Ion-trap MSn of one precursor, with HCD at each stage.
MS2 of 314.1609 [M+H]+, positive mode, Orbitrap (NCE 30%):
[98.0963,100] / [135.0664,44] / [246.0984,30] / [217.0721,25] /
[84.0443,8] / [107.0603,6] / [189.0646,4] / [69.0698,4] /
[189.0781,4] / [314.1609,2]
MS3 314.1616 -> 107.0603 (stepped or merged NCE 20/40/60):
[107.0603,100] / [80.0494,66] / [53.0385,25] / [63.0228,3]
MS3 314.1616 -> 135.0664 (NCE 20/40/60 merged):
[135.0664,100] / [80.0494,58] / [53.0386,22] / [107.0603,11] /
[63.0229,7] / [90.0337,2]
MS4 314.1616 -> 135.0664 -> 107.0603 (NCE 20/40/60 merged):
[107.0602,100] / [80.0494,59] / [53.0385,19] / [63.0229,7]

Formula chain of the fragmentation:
C16H20N5O2+ -(C10H13N3O2)-> C6H7N2+
C16H20N5O2+ -(C10H13NO2)-> C6H7N4+ -(N2)-> C6H7N2+
1. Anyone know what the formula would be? C16H19N5O2
2. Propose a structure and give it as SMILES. c1(NC(=O)C2CC(=O)N(C3CCCC3)C2)ccc2n[nH]nc2c1
